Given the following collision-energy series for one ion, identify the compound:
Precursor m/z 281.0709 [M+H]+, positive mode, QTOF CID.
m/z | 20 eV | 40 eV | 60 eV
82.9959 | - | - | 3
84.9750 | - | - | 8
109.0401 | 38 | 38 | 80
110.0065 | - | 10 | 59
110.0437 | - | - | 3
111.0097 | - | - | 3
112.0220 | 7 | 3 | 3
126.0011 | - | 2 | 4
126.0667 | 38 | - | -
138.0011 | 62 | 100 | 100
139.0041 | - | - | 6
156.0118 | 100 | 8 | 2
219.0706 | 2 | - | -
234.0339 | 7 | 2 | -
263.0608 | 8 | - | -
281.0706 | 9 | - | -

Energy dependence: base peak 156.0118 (C6H6NO2S+) at low CE -> 138.0011 (C6H4NOS+) at high CE.
- Annotate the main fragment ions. 156.0118 C6H6NO2S+, 138.0011 C6H4NOS+, 126.0667 C5H8N3O+, 110.0065 C5H4NS+, 109.0401 C5H5N2O+
- Neutral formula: C11H12N4O3S
- SMILES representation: Cc1cc(C(=O)NCCc2nc(C(=O)O)cs2)n[nH]1
- Exam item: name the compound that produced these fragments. 2-{2-[(5-methyl-1H-pyrazol-3-yl)formamido]ethyl}-1,3-thiazole-4-carboxylic acid
